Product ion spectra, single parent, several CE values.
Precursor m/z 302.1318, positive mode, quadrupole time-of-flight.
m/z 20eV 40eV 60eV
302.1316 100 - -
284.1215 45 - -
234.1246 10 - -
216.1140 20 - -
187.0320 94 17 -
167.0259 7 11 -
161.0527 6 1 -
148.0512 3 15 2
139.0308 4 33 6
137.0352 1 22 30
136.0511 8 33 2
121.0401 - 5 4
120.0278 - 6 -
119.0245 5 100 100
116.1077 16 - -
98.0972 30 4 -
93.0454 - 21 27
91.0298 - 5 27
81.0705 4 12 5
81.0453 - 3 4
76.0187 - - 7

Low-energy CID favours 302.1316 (C13H18F2N3O3+), whereas high-energy CID favours 119.0245 (C6H3N2O+).
adduct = [M+H]+
formula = C13H17F2N3O3
smiles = O=C(NCC1CCCC1O)Nc1ccc(OC(F)F)nc1
name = 1-[6-(difluoromethoxy)pyridin-3-yl]-3-{[(1R,2S)-2-hydroxycyclopentyl]methyl}urea
